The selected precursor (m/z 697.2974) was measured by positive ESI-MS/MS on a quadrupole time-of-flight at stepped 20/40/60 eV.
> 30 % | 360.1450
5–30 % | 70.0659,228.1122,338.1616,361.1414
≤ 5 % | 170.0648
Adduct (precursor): [2M+Na]+. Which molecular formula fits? C18H19N5O2. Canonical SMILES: c12ccccc1c(CC(=O)N1CCCC1c1noc(C3CC3)n1)n[nH]2.
